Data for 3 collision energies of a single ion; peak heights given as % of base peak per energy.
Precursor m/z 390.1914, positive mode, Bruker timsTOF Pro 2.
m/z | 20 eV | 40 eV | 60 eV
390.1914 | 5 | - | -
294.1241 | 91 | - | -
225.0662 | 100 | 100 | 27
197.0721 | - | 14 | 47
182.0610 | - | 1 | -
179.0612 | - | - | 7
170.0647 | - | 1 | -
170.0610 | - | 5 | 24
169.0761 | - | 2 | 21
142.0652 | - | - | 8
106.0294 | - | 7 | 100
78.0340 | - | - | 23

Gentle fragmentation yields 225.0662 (C13H9N2O2+) as the main ion, while stronger fragmentation makes 106.0294 (C6H4NO+) the main ion.
Question: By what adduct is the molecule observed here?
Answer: [M+H]+
Question: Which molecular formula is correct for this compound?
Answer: C22H23N5O2
Question: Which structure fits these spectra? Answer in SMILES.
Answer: Cc1n[nH]c(C)c1C1CCCN1C(=O)c1cccc(NC(=O)c2cccnc2)c1
